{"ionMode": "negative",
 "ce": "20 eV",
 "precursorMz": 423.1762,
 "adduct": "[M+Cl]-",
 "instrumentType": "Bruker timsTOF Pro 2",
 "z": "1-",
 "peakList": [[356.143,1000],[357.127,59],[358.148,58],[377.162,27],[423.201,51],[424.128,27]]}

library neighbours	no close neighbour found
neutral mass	388.2075
formula	C21H26F2N4O
rdbe	10
groups	amide; aniline nitrogen; benzene ring; pyrrolidine; pyrazole; aryl fluoride
smiles	c1(F)cc(F)ccc1N1CCC(NC(=O)c2cnn(CC(C)C)c2C2CC2)C1
